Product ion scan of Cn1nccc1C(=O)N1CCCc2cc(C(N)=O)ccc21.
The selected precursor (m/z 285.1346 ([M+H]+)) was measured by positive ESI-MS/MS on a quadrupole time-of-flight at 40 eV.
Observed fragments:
109.040 999 C5H5N2O+
115.055 38 C9H7+
117.058 28 C8H7N+
118.065 42 C8H8N+
132.045 185 C8H6NO+
132.082 126 C9H10N+
142.066 116 C10H8N+
147.055 20 C8H7N2O+
160.076 82 C10H10NO+
175.051 168 C9H7N2O2+
268.109 64 C15H14N3O2+
CCS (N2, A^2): 170.9
